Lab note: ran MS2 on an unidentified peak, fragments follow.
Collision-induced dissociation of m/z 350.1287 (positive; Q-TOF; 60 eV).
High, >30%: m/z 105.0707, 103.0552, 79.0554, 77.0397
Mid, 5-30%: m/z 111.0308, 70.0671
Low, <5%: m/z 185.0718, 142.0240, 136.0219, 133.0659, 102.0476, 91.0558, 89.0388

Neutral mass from [M+H]+: 350.1287 - 1.0073 = 349.1214 Da.
Mass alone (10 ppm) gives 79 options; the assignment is C15H19N5O3S, error +1.6 ppm, RDBE 9.
How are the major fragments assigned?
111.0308 C3H3N4O+, loss of C12H17NO2S
105.0707 C8H9+, loss of C7H11N5O3S
103.0552 C8H7+, loss of C7H13N5O3S
91.0558 C7H7+, loss of C8H13N5O3S; benzyl/tropylium
79.0554 C6H7+, loss of C9H13N5O3S
77.0397 C6H5+, loss of C9H15N5O3S; phenyl
70.0671 C4H8N+, loss of C11H12N4O3S; pyrrolinium (proline/pyrrolidine immonium)
Conclusion: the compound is C(=O)(c1nn[nH]c1NS(=O)(=O)c1cccc(CC)c1)N1CCCC1, formula C15H19N5O3S.
